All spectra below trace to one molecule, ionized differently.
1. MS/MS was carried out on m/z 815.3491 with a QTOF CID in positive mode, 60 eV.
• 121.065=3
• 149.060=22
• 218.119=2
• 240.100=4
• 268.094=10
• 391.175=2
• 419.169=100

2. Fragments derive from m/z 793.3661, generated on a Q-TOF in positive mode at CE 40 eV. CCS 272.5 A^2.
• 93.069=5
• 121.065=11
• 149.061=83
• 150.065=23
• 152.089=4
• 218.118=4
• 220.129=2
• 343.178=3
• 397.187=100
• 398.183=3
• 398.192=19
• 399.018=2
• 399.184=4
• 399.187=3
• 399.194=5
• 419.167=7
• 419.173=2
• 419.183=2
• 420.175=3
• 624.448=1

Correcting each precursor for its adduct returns 396.1799 from 815.3491 as [2M+Na]+, 396.1794 from 793.3661 as [2M+H]+.
formula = C21H24N4O4
fragments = from the [2M+H]+ precursor, 397.187 C21H25N4O4+, 218.118 C13H16NO2+, 149.061 C9H9O2+, 121.065 C8H9O+, 93.069 C7H9+
smiles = o1nc(-c2coc(CCC)n2)nc1C1CCCN1C(=O)c1ccccc1OCC
